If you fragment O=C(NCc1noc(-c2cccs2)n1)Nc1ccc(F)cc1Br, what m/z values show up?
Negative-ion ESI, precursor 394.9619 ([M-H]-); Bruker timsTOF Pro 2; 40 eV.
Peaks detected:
mass | intensity | annotation
78.9198 | 0.313 | Br-
82.9966 | 0.192 | C4H3S-
150.9974 | 1.000 | C6H3N2OS-
187.9522 | 0.118 | C6H4BrFN-
CCS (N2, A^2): 181.4
